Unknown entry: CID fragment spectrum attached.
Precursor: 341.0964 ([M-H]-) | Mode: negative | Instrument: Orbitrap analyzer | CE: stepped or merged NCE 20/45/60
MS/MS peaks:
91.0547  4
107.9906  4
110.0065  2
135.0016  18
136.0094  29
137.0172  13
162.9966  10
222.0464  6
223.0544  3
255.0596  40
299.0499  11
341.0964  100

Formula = C18H18N2O3S
Smiles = CC1=C(C(=O)OCc2ccccc2)C(c2ccsc2)NC(=O)N1C
